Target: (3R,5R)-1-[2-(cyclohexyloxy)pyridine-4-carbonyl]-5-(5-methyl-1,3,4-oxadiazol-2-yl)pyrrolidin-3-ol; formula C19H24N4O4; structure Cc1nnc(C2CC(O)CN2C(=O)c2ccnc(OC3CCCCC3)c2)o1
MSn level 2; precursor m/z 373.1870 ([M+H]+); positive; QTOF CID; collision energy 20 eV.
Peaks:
MAJOR, > 30 %:
291.1096 [C13H15N4O4+]
MODERATE, 5–30 %:
207.0772 [C10H11N2O3+]
MINOR, ≤ 5 %:
122.0244 [C6H4NO2+]	189.0662 [C10H9N2O2+]	206.0560	373.1878 [C19H25N4O4+]
CCS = 190.7
